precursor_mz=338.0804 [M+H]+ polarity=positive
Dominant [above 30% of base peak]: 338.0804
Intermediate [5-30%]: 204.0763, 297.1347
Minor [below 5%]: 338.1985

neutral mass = 337.0732
candidate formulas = C14H15N3O5S (-0.4 ppm), C10H11F4N7S (-0.5 ppm), C10H19F3NO4PS (+2.0 ppm); 47 CHNOPSFCl formulas within 5 ppm
formula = C14H15N3O5S
fragments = 204.0763 C10H10N3O2+
groups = carboxylic acid, amide, sulfone, benzene ring, pyrazole
smiles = CC(C(=O)Nc1cccc(-n2ccc(C(=O)O)n2)c1)S(C)(=O)=O
instrument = Orbitrap ID-X
collision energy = NCE 20
